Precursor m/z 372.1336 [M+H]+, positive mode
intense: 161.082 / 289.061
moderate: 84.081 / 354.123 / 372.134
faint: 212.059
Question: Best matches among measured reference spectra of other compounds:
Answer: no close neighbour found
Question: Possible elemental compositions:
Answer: C17H18ClN7O (+0.5 ppm), C20H19F2N3S (-1.2 ppm), C14H27ClFN3OS2 (-1.3 ppm), C15H14FN9O2 (+2.4 ppm); 49 CHNOPSFCl formulas within 5 ppm
Question: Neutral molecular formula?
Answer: C17H18ClN7O
Question: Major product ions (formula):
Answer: 354.123 C17H17ClN7+; 289.061 C12H10ClN6O+; 212.059 C9H11ClN3O+; 161.082 C8H9N4+; 84.081 C5H10N+
Question: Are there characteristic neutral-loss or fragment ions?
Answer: 84.081 = tetrahydropyridinium (piperidine type)
Question: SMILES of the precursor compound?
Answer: O=C(Nc1cn[nH]c1-c1ccccn1)c1nn(C2CCNCC2)cc1Cl
Question: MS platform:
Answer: Orbitrap ID-X
Question: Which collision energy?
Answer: NCE 20
